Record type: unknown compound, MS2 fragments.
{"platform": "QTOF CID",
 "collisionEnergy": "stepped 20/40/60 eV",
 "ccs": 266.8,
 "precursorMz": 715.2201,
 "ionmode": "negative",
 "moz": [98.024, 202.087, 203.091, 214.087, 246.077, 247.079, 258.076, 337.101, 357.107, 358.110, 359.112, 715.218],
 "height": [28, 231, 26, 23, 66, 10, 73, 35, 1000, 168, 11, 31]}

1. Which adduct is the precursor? [2M-H]-
2. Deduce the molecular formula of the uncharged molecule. C16H17F3N2O4
3. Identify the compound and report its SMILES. OC(=O)c1cccc(CCNC(=O)C2CC(=O)N(CC(F)(F)F)C2)c1
